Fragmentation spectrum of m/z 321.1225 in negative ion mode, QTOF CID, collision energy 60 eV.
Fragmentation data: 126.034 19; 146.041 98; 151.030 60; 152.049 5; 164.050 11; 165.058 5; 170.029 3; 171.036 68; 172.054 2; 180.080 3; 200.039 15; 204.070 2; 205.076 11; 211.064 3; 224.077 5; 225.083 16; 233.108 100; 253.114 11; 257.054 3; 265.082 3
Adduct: [M-H]-
Formula: C17H17F3N2O
Smiles: O=C(NC1(C(F)F)CCCCC1)c1cnc2c(F)cccc2c1
